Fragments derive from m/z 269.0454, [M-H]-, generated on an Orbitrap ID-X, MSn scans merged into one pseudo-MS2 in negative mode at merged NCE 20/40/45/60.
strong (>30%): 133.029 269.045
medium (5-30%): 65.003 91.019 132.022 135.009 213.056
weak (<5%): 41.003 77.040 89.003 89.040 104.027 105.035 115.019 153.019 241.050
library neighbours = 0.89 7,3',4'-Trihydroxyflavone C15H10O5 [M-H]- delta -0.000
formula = C15H10O5
class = Aurone flavonoids
groups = ketone, phenol, benzene ring
smiles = Oc1ccc(C=C2Oc3cc(O)ccc3C2=O)cc1O
name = Sulfuretin
reported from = Toxicodendron vernicifluum, Dalbergia odorifera, Astragalus microcephalus, Dipteryx odorata and others
